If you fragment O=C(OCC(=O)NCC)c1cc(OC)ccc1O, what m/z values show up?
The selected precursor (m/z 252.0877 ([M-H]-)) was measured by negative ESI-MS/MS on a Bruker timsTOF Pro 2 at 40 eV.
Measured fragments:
179.0594 28 C9H9NO3-
167.0353 6 C8H7O4-
166.0277 3
152.0118 46 C7H4O4-
108.0217 100 C6H4O2-
107.0128 2 C6H3O2-
79.0186 6 C5H3O-
75.0090 3
CCS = 156.5
